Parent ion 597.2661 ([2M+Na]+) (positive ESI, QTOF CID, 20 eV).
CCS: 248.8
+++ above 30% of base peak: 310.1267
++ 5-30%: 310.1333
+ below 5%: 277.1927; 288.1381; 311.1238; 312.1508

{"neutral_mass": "287.1382", "formula": "C14H17N5O2", "fragments": "310.1267 C14H17N5NaO2+"}
